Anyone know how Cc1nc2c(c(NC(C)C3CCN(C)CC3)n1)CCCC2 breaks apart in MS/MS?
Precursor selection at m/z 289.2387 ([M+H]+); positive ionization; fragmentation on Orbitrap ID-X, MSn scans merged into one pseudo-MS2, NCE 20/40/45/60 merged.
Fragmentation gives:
44.049 5 C2H6N+
55.054 17 C4H7+
58.065 10 C3H8N+
70.065 12 C4H8N+
126.128 100 C8H16N+
164.118 13 C9H14N3+
289.239 44 C17H29N4+
